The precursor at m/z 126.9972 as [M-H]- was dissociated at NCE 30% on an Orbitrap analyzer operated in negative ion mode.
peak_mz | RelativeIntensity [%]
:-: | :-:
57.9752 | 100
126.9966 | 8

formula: C4H4N2OS
name: 2-thiouracil
smiles: Sc1nccc(=O)[nH]1
